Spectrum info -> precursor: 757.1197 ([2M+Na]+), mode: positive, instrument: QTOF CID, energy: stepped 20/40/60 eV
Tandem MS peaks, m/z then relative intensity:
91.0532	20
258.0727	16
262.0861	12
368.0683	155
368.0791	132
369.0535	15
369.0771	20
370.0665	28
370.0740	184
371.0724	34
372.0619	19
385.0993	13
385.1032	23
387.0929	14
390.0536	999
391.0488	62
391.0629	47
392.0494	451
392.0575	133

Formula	C17H18ClNO4S
Groups	amide, sulfone, alcohol, benzene ring, aryl chloride
Smiles	O=C(Cc1ccccc1Cl)NCc1ccc(S(=O)(=O)CCO)cc1
